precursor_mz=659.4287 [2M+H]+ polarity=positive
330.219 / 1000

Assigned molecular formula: C19H27N3O2. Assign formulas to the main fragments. 330.219 C19H28N3O2+. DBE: 8. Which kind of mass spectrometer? Bruker timsTOF Pro 2. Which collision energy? 20 eV. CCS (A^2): 251.2.
